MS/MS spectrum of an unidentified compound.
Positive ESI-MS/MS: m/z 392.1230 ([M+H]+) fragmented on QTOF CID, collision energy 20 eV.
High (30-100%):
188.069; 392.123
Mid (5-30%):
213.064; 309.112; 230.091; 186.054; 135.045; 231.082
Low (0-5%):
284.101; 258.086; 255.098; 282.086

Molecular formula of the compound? C19H16F3N3O3. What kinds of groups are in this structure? aniline nitrogen; benzene ring; trifluoromethyl. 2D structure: FC(F)(F)Cc1cccc(NCc2noc(C3COc4ccccc4O3)n2)c1.
